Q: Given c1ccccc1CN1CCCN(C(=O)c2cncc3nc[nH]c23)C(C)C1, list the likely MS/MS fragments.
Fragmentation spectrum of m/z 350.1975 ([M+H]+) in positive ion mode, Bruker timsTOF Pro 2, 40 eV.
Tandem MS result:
above 30% of base peak: 91.055 [C7H7+] 146.035 [C7H4N3O+]. 5-30%: 118.040 [C6H4N3+] 145.052 [C7H5N4+] 175.062 [C8H7N4O+] 203.093 [C10H11N4O+]. below 5%: 112.100 [C6H12N2+] 134.097 [C9H12N+] 164.046 205.171 [C13H21N2+] 236.083 243.125 [C13H15N4O+] 265.110 293.141 [C17H17N4O+] 350.198 [C20H24N5O+].
CCS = 183.2
